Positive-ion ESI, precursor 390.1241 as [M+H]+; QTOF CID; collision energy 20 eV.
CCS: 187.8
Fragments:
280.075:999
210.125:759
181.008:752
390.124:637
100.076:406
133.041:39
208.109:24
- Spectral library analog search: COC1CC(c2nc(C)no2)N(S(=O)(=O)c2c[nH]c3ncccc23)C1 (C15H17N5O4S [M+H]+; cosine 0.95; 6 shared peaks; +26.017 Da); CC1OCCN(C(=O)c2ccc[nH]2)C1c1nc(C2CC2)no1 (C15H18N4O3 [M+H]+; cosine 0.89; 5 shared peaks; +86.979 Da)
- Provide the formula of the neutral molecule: C17H19N5O4S
- Determine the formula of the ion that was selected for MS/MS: C17H20N5O4S+
- What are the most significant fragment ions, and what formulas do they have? 280.075 C12H14N3O3S+, 210.125 C10H16N3O2+, 181.008 C7H5N2O2S+, 133.041 C7H5N2O+, 100.076 C5H10NO+
- double_bond_equivalents: 11
- Any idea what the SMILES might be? COC1CC(c2nc(C3CC3)no2)N(S(=O)(=O)c2c[nH]c3ncccc23)C1
